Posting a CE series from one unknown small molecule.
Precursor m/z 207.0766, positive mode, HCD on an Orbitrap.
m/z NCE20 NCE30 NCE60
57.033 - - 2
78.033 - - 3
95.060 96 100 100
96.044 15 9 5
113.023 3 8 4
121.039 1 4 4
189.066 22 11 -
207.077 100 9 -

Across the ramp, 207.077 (C10H11N2O3+) is the base peak at the low end and 95.060 (C5H7N2+) at the high end.
Q: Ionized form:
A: [M+H]+
Q: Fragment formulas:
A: 189.066 C10H9N2O2+, 96.044 C5H6NO+, 95.060 C5H7N2+
Q: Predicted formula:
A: C10H10N2O3
Q: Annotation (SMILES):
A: O=C(O)C1CC1C(=O)Nc1ccncc1
